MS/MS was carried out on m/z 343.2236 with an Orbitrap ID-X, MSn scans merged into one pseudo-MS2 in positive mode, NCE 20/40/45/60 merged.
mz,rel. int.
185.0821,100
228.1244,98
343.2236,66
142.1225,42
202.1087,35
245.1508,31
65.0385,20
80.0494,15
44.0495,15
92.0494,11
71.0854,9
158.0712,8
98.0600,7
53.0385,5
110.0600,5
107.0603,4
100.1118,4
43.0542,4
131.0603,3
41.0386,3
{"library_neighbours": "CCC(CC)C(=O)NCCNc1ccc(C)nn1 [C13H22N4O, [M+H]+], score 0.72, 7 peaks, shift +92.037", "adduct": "[M+H]+", "candidate_formulas": "C23H28F2 (+1.2 ppm), C18H26N6O (-1.4 ppm), C13H26F4N6 (+2.4 ppm), C20H35ClS (+4.5 ppm), C15H27FN6O2 (-4.8 ppm); 13 CHNOPSFCl formulas within 5 ppm", "formula": "C18H26N6O", "rdbe": "9", "groups": "amide, pyridine", "smiles": "CCC(CC)C(=O)NCCNc1ccc(Nc2cccc(C)n2)nn1"}
